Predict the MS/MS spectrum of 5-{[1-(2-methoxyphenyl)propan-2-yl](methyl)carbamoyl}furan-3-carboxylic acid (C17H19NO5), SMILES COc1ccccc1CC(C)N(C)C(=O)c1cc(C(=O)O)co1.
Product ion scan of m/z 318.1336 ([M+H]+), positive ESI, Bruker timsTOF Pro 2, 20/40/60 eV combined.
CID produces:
121.0653[999];149.0969[682];91.0548[533];93.0705[60];170.0454[60];139.0034[45];77.0395[34];115.0550[25]
